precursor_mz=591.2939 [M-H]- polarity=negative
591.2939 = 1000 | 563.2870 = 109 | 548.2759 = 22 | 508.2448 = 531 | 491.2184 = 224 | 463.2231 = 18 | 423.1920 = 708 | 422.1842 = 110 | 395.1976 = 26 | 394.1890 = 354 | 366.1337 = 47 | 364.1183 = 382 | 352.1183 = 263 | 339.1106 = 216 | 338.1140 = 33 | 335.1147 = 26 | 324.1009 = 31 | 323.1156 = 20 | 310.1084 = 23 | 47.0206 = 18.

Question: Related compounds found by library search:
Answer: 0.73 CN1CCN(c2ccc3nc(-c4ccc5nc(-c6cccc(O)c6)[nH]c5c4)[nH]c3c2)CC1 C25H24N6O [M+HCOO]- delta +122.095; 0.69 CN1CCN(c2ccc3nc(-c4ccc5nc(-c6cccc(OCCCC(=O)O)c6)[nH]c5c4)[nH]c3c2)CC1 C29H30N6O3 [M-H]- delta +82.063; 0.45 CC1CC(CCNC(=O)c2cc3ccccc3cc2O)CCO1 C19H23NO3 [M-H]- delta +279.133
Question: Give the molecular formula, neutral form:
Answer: C32H36N10O2
Question: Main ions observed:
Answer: 508.2448 C29H30N7O2-; 491.2184 C29H27N6O2-; 423.1920 C25H23N6O-
Question: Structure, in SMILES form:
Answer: CN1CCN(c2ccc3nc(-c4ccc5nc(-c6cccc(OCCCC(=O)NCCCN=[N+]=[N-])c6)[nH]c5c4)[nH]c3c2)CC1
Question: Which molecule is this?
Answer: Targapremir-210
Question: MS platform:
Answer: Orbitrap ID-X
Question: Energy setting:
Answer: merged NCE 20/30/60
